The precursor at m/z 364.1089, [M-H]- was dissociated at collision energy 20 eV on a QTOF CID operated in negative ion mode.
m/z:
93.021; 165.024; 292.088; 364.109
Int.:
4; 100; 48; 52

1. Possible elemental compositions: C15H19N5O4S (+1.1 ppm), C14H21ClFN3O5 (+2.2 ppm), C18H21FNO4P (-8.3 ppm); 100 CHNOPSFCl formulas within 10 ppm
2. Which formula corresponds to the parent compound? C15H19N5O4S
3. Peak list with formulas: 292.088 C12H14N5O2S-; 165.024 C6H5N4S-
4. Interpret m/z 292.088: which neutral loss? C3H4O2
5. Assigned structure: Cc1nc(-c2nnc[nH]2)sc1C(=O)N(CCC(=O)O)CC1CCCO1
